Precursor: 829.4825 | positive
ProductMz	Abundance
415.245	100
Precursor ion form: [2M+H]+. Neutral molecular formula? C21H30N6O3. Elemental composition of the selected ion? C42H61N12O6+. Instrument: Bruker timsTOF Pro 2. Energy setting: 20 eV. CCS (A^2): 284.6.
